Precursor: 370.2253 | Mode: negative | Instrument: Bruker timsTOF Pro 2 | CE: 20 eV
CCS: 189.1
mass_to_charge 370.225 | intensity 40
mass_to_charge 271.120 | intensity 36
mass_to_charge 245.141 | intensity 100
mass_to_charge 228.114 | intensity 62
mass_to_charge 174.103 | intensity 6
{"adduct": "[M-H]-", "neutral_mass": "371.2321", "candidate_formulas": "C20H29N5O2 (+1.2 ppm), C14H35Cl2N7 (-1.4 ppm), C17H35F2NO3S (+5.4 ppm), C17H33N5O2S (-7.9 ppm); 30 CHNOPSFCl formulas within 10 ppm", "formula": "C20H29N5O2", "groups": "amide; urea; benzene ring; imidazole", "name": "N-[3-(1H-1,3-benzodiazol-2-yl)propyl]-3-[(cyclohexylcarbamoyl)amino]propanamide", "smiles": "O=C(CCNC(=O)NC1CCCCC1)NCCCc1nc2ccccc2[nH]1"}
